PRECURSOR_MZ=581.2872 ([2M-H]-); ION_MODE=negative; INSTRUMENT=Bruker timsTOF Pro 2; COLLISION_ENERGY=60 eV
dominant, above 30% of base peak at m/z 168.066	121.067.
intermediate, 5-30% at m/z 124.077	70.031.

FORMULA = C16H21NO4
FRAGMENTS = 168.066 C8H10NO3-; 124.077 C7H10NO-; 121.067 C8H9O-; 70.031 C3H4NO-
GROUPS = carboxylic acid; amide; benzene ring; pyrrolidine
SMILES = Cc1cccc(OCCC(=O)N2CCC(C(=O)O)C2)c1C
